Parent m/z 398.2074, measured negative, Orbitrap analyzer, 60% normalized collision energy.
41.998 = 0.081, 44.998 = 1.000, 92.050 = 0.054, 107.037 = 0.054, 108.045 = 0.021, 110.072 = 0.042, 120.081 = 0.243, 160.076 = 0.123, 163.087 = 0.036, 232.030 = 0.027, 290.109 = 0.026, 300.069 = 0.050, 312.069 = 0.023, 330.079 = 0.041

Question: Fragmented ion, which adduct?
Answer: [M+HCOO]-
Question: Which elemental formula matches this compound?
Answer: C21H27N3O2
Question: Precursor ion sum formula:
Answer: C22H28N3O4-
Question: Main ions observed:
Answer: 160.076 C10H10NO-, 120.081 C8H10N-, 107.037 C6H5NO-, 92.050 C6H6N-, 41.998 CNO-
Question: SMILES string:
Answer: COc1ccccc1N1CCC(CNC(=O)c2cc3c([nH]2)CCCC3)C1
